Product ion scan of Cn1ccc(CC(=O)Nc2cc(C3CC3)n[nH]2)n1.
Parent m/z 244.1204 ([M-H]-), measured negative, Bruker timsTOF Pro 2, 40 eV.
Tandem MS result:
148.0511 100 C7H6N3O-
147.0448 4 C7H5N3O-
122.0716 96 C6H8N3-
121.0391 11 C6H5N2O-
106.0175 11
Ion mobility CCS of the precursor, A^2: 165.6
